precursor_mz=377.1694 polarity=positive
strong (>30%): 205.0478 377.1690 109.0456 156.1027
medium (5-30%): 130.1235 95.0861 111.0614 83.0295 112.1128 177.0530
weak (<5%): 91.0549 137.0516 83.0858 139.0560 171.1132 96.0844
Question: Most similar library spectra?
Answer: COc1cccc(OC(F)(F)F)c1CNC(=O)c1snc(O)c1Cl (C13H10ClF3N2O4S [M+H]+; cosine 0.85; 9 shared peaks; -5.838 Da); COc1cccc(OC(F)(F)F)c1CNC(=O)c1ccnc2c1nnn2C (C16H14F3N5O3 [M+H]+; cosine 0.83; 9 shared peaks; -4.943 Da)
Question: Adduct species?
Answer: [M+H]+
Question: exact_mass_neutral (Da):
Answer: 376.1610
Question: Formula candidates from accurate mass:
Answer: C13H29ClN2O8 (+2.3 ppm), C17H23F3N2O4 (+3.0 ppm), C11H22FN10O2P (-7.3 ppm), C14H26Cl2N8 (-9.6 ppm); 95 CHNOPSFCl formulas within 10 ppm
Question: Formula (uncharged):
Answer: C17H23F3N2O4
Question: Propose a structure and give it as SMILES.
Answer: COc1cccc(OC(F)(F)F)c1CNC(=O)N1CC(C)C(C)(CO)C1
Question: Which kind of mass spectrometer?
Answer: Bruker timsTOF Pro 2
Question: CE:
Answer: 20/40/60 eV combined
Question: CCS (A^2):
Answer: 183.1
